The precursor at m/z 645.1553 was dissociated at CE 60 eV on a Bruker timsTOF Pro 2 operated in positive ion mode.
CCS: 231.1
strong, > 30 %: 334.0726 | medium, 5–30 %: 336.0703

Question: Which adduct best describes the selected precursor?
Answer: [2M+Na]+
Question: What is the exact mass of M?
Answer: 311.0837
Question: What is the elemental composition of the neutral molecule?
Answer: C14H15ClFN3O2
